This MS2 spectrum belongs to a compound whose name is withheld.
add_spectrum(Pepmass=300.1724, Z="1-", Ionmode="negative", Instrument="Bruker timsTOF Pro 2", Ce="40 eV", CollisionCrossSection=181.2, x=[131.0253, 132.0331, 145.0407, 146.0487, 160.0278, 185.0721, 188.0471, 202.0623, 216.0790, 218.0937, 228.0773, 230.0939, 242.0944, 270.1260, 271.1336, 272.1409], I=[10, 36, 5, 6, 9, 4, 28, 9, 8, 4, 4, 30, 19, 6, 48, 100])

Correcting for [M-H]-, the parent compound comes out at 300.1724 + 1.0073 = 301.1797 Da.
Mass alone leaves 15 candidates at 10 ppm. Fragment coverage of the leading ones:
C10H23N9S -0.1 ppm, 81%
C8H25FN7O2P +1.8 ppm, 90%
C17H23N3O2 +2.2 ppm, 100%
C12H24ClN7 +5.0 ppm, 81%
The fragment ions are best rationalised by C17H23N3O2 (delta +2.2 ppm, RDBE 8).
Main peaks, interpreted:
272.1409 C15H18N3O2-, loss of ethylene (C2H4)
271.1336 C15H17N3O2-, loss of C2H5
242.0944 C13H12N3O2-, loss of C4H10
230.0939 C12H12N3O2-, loss of C5H10
160.0278 C8H4N2O2-, loss of C9H18N
132.0331 C7H4N2O-, loss of C10H18NO
131.0253 C7H3N2O-, loss of C10H19NO
Formula C17H23N3O2 - structure O(CC)c1nc2cc(C(=O)N(CCC)CC3CC3)ccc2[nH]1.
